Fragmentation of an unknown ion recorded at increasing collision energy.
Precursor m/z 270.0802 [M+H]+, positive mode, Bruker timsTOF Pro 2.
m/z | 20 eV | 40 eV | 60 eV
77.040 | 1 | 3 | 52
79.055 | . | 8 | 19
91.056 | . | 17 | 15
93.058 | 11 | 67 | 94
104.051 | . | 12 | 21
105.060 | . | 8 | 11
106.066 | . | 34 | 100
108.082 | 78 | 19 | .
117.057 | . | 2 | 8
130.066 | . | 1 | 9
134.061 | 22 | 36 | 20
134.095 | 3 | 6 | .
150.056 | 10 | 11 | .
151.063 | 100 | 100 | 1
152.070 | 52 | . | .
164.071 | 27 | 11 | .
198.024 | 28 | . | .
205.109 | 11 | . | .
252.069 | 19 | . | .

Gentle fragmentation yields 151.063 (C8H9NO2+) as the main ion, while stronger fragmentation makes 106.066 (C7H8N+) the main ion.
Product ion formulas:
252.069 C12H14NO3S+; 198.024 C8H8NO3S+; 152.070 C8H10NO2+; 151.063 C8H9NO2+; 150.056 C8H8NO2+; 134.061 C8H8NO+; 108.082 C7H10N+; 106.066 C7H8N+
Molecular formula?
C12H15NO4S
Connectivity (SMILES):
C=CCCS(=O)(=O)Nc1cc(C)cc(C(=O)O)c1
